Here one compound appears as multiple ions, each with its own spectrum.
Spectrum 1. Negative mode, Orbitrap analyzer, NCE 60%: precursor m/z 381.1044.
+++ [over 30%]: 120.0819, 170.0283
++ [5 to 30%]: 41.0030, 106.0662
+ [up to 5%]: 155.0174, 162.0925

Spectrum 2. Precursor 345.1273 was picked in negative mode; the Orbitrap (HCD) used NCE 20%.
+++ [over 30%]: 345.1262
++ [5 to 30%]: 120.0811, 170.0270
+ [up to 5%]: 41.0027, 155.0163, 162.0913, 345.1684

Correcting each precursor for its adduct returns 346.1350 from 381.1044 as [M+Cl]-; 346.1346 from 345.1273 as [M-H]-.
Which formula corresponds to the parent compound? C18H22N2O3S. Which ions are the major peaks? from the [M-H]- precursor, 170.0270 C7H8NO2S-; 162.0913 C10H12NO-; 120.0811 C8H10N-. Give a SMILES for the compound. Cc1ccc(S(=O)(=O)NCCC(=O)Nc2c(C)cccc2C)cc1.
